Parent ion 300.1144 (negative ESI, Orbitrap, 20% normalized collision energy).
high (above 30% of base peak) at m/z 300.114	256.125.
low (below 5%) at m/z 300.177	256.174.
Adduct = [M-H]-
Formula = C16H16FN3O2
Neutral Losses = CO2 (carbon dioxide) to 256.125
Smiles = c1cc(-c2ccc(F)cc2)nnc1N1CCCC(C(=O)O)C1
Name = 1-[6-(4-fluorophenyl)pyridazin-3-yl]piperidine-3-carboxylic acid
